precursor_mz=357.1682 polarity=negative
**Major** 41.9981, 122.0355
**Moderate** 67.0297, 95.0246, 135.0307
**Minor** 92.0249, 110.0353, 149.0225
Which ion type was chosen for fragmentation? [M-H]-. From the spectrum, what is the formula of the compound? C17H22N6O3. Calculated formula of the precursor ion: C17H21N6O3-. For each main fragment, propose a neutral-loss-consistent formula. 95.0246 C4H3N2O-, 67.0297 C3H3N2-, 41.9981 CNO-. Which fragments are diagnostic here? 41.9981 = cyanate. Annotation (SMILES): O=C(Cn1ncn2nccc2c1=O)NC1CC(=O)N(C2CCCCC2)C1. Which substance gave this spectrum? N-(1-cyclohexyl-5-oxopyrrolidin-3-yl)-2-{4-oxo-4H,5H-pyrazolo[1,5-d][1,2,4]triazin-5-yl}acetamide. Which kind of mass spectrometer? Orbitrap ID-X. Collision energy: NCE 60.
